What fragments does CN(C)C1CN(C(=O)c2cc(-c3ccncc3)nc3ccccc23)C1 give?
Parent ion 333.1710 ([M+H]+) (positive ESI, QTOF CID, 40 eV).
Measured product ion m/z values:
Dominant (30-100%): 262.099 [C16H12N3O+], 206.085 [C14H10N2+]
Intermediate (5-30%): 205.077 [C14H9N2+], 220.100
Minor (0-5%): 264.114 [C16H14N3O+], 232.088 [C15H10N3+]
CCS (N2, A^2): 192.7
